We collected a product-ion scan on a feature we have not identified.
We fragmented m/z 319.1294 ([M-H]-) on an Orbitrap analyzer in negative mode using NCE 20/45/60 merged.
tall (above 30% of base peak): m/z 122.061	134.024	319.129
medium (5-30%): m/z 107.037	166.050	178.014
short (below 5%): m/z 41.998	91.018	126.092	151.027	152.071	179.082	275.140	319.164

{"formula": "C16H20N2O5", "smiles": "COc1cc(NC(=O)CN2CCCCCC2=O)ccc1C(=O)O"}
